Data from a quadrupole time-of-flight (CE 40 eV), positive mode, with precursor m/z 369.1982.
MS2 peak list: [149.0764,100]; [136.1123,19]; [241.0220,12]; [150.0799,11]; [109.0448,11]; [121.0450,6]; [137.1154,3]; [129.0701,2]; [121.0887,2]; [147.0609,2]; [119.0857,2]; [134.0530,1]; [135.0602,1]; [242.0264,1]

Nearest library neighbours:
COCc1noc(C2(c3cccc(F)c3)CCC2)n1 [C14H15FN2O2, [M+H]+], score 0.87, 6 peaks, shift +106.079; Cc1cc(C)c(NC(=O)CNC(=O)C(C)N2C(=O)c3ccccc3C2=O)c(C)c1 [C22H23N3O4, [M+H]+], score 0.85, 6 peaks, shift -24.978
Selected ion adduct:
[M+H]+
Which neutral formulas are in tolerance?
C17H28F4N2S (0.0 ppm), C22H25FN2O2 (+2.5 ppm), C17H25F5N2O (+6.0 ppm); 52 CHNOPSFCl formulas within 10 ppm
Elemental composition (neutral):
C22H25FN2O2
State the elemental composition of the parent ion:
C22H26FN2O2+
RDBE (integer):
11
Connectivity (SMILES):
Cc1cc(C)c(NC(=O)CNC(=O)C2(c3cccc(F)c3)CCC2)c(C)c1
